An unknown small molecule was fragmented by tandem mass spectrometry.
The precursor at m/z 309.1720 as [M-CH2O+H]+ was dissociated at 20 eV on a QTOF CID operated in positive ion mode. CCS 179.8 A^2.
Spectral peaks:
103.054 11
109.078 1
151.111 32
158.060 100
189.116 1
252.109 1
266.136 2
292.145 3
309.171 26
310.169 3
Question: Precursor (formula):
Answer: C18H21N4O+
Question: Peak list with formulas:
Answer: 292.145 C18H18N3O+, 158.060 C10H8NO+
Question: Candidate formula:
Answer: C19H22N4O2
Question: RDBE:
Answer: 11
Question: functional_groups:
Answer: secondary amine, benzene ring, pyrazole
Question: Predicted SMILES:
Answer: Cc1nn(C)cc1C1OCCC1NCc1ncc(-c2ccccc2)o1
